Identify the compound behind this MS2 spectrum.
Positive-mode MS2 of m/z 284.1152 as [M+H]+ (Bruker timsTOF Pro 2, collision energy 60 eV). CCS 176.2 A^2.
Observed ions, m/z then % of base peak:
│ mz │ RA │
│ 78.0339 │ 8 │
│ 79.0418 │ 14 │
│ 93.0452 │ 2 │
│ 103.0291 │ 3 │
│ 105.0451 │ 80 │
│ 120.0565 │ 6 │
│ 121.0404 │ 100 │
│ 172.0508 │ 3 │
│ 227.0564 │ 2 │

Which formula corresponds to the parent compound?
C14H13N5O2
Best-matching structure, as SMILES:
CCCn1nc(-c2nc(-c3cccnc3)no2)ccc1=O
